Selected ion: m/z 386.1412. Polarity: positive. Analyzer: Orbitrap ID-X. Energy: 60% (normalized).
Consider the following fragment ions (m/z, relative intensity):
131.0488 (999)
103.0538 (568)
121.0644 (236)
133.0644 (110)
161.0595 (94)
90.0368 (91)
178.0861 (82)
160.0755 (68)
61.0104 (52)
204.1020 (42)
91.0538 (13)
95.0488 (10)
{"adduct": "[M+H]+", "formula": "C21H23NO4S", "smiles": "COc1ccccc1CC(=O)N1CCSC(c2ccc3c(c2)OCO3)CC1"}
